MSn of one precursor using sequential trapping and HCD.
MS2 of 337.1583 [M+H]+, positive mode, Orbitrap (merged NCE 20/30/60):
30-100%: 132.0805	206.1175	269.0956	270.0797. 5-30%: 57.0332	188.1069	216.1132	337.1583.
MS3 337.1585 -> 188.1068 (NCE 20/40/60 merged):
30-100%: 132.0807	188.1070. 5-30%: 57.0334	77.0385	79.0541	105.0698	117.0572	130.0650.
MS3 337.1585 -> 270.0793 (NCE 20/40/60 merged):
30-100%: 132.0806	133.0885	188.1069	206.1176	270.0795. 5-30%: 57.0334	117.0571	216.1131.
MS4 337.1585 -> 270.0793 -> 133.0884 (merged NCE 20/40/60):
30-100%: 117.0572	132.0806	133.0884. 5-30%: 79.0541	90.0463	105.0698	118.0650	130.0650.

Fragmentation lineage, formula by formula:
C17H25N2O3S+ -(C5H11NO2S)-> C12H14NO+
{"formula": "C17H24N2O3S", "smiles": "CCC(=O)N1CCc2cc(C)c(S(=O)(=O)NC3CCCC3)cc21", "name": "N-CYCLOPENTYL-5-METHYL-1-PROPANOYL-2,3-DIHYDRO-1H-INDOLE-6-SULFONAMIDE"}
